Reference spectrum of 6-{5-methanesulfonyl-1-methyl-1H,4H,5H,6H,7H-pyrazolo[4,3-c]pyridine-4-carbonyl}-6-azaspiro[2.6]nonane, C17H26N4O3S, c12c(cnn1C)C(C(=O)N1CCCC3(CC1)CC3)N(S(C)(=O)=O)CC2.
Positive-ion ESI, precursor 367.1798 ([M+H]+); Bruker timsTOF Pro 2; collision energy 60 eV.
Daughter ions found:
80.050:3 82.066:3 95.086:4 105.046:2 107.061:5 108.069:4 109.077:83 119.061:3 121.077:11 122.072:3 124.113:3 134.072:21 136.088:100 214.065:5 244.181:3
Ion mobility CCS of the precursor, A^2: 188.0
